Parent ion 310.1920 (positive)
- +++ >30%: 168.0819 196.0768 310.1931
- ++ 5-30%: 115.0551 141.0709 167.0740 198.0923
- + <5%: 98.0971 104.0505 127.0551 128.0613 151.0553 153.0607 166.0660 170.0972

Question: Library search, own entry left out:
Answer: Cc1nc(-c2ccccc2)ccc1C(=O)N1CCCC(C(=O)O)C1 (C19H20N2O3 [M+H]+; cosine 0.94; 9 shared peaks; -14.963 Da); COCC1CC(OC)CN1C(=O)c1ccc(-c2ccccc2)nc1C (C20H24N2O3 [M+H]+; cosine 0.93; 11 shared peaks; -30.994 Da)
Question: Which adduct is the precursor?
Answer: [M+H]+
Question: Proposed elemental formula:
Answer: C19H23N3O
Question: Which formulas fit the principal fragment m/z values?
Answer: 198.0923 C13H12NO+, 196.0768 C13H10NO+, 168.0819 C12H10N+, 167.0740 C12H9N+
Question: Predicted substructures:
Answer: amide, primary amine, benzene ring, pyridine, piperidine
Question: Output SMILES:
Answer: Cc1nc(-c2ccccc2)ccc1C(=O)N1CCC(CN)CC1
Question: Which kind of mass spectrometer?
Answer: Bruker timsTOF Pro 2
Question: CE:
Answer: 20/40/60 eV combined
Question: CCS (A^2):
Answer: 182.3
